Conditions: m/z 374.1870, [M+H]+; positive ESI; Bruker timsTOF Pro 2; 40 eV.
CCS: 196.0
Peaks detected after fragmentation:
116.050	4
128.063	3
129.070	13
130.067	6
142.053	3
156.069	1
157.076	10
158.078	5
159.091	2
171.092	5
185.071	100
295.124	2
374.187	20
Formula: C23H23N3O2
Smiles: Cn1cc(-c2ccc(C(=O)N3CCOC4(CCc5ccccc54)C3)cc2)cn1
